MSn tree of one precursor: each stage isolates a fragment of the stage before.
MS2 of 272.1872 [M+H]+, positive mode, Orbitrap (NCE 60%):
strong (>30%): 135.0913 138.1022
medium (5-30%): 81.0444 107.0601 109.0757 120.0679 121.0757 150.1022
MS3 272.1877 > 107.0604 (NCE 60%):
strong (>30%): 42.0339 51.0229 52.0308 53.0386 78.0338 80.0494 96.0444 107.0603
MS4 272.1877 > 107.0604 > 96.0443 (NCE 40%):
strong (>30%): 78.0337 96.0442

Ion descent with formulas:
C15H22N5+ -(C9H15N3)-> C6H7N2+
Formula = C15H21N5
Smiles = CCc1cc(N2CCC(c3ncc[nH]3)CC2)nc(C)n1
